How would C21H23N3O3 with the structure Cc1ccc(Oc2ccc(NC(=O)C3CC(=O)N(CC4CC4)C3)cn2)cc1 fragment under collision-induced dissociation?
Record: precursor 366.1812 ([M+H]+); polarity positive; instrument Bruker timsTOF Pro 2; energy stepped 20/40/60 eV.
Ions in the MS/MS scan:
366.182 ... 100 C21H24N3O3+; 324.135 ... 4 C18H18N3O3+; 312.134 ... 14 C17H18N3O3+; 295.108 ... 21 C17H15N2O3+; 283.108 ... 38 C16H15N2O3+; 267.118 ... 7; 266.130 ... 9 C16H16N3O+; 255.114 ... 69 C15H15N2O2+; 227.082 ... 7 C13H11N2O2+; 213.102 ... 3 C13H13N2O+; 202.096 ... 6; 201.103 ... 16 C12H13N2O+; 147.056 ... 5 C8H7N2O+; 91.055 ... 5 C7H7+; 84.081 ... 8 C5H10N+
CCS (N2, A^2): 197.8
